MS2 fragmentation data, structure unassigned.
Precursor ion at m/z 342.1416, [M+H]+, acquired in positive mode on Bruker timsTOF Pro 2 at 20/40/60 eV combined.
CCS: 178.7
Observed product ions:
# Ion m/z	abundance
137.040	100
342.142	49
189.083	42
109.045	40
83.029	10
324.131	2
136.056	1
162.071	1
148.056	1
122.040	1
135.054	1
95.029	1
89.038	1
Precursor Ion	C19H18F2N3O+
Diagnostic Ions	109.045 = fluorobenzyl
Formula	C19H17F2N3O
Groups	amide; benzene ring; pyrazole; aryl fluoride
Smiles	Cc1cccc(C(=O)NCCc2ccn(-c3ccc(F)cc3)n2)c1F
